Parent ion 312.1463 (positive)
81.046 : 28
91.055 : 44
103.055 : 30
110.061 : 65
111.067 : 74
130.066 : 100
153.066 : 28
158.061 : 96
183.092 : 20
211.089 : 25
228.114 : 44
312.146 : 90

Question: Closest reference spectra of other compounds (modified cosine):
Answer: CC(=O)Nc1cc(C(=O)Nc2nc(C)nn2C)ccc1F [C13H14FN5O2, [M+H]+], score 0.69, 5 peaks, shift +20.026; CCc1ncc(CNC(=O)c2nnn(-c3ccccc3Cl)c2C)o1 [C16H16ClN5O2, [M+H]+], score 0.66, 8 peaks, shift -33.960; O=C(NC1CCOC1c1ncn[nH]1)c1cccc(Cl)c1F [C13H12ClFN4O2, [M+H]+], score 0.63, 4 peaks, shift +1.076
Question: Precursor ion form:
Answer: [M+H]+
Question: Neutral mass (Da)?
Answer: 311.1382
Question: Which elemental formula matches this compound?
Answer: C16H17N5O2
Question: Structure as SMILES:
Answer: CCc1ncc(CNC(=O)c2cn(-c3ccccc3C)nn2)o1
Question: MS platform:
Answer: Bruker timsTOF Pro 2
Question: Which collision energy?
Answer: stepped 20/40/60 eV
Question: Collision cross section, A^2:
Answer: 186.3
